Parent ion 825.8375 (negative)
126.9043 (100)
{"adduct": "[M+Cl]-", "formula": "C18H24I3N3O8", "fragments": "126.9043 I-", "diagnostic_ions": "126.9043 = iodide", "class": "Benzene and substituted derivatives / Benzoic acids and derivatives", "groups": "amide; alcohol; benzene ring", "smiles": "C(NC(=O)c1c(I)c(C(=O)NCCO)c(I)c(N(CC(O)CO)C(C)=O)c1I)C(O)CO", "name": "ioxilan", "instrument": "Orbitrap ID-X", "collision_energy": "stepped or merged NCE 20/30/60"}
